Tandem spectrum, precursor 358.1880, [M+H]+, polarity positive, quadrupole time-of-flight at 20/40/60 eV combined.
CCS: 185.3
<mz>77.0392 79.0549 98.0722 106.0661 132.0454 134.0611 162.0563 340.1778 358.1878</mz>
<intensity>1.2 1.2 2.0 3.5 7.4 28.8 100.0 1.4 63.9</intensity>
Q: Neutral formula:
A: C18H23N5O3
Q: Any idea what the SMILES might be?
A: Cn1cnnc1CC1(O)CCCN(Cc2ccc3c(c2)NC(=O)CO3)C1
